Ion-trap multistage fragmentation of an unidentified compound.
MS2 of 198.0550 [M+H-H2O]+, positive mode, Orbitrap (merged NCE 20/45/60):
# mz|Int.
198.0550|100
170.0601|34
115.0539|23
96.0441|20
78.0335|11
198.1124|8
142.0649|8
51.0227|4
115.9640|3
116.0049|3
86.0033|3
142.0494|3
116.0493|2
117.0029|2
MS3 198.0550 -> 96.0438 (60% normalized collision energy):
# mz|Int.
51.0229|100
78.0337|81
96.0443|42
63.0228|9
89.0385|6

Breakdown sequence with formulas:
C12H8NO2+ -(C7H2O)-> C5H6NO+
Q: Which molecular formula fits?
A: C12H9NO3
Q: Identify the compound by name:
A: 2-(pyridin-2-yloxy)benzoic acid
Q: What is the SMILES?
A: O=C(O)c1ccccc1Oc1ccccn1
